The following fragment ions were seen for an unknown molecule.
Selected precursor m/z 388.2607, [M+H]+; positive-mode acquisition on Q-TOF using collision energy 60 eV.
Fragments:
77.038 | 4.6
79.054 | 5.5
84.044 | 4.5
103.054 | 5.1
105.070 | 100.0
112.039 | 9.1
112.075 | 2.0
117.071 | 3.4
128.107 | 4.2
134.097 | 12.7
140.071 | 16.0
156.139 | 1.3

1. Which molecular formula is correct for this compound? C22H33N3O3
2. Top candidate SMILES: CC1CN(CCCNC(=O)C2CC(=O)N(CCc3ccccc3)C2)CC(C)O1
3. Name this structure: N-[3-(2,6-dimethylmorpholin-4-yl)propyl]-5-oxo-1-(2-phenylethyl)pyrrolidine-3-carboxamide
